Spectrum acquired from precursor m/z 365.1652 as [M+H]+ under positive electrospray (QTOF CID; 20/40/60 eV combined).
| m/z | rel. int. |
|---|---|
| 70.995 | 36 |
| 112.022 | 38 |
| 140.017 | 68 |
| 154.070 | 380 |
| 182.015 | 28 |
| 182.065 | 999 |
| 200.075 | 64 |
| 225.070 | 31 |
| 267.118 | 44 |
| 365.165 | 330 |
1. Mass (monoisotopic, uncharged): 364.1569
2. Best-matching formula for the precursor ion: C17H25N4O3S+
3. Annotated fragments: 267.118 C13H19N2O2S+; 225.070 C10H13N2O2S+; 182.065 C9H12NOS+; 154.070 C8H12NS+; 140.017 C6H6NOS+; 112.022 C5H6NS+
4. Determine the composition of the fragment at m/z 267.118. C13H19N2O2S+
5. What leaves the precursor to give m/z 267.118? C4H6N2O
6. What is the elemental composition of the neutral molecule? C17H24N4O3S
7. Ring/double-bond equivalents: 8
8. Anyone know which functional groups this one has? amide, alcohol, pyrrolidine, thiazole
9. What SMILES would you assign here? CCc1nnc(C2CC(O)CN2C(=O)c2sc(CC(C)C)nc2C)o1
